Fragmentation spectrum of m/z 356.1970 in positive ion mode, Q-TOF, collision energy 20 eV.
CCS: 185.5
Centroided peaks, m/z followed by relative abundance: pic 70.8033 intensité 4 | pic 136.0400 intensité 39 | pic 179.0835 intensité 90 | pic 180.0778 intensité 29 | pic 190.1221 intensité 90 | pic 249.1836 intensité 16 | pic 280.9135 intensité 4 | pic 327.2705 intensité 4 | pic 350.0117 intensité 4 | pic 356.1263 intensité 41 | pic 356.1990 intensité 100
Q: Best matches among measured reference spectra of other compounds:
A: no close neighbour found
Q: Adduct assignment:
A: [M+H]+
Q: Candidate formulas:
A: C20H25N3O3 (+0.4 ppm), C10H26FN9O2S (-4.8 ppm), C12H30ClN7OS (-6.7 ppm); 43 CHNOPSFCl formulas within 10 ppm
Q: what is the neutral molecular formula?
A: C20H25N3O3
Q: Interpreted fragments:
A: 190.1221 C12H16NO+; 179.0835 C9H11N2O2+; 136.0400 C7H6NO2+
Q: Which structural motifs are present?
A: amide, tertiary amine, benzene ring, pyridine, morpholine
Q: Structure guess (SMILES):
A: Cc1cc(O)nc(C(=O)N(C)CC2OCCN(C)C2c2ccccc2)c1
Q: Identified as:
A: 6-hydroxy-N,4-dimethyl-N-{[(2S,3S)-4-methyl-3-phenylmorpholin-2-yl]methyl}pyridine-2-carboxamide
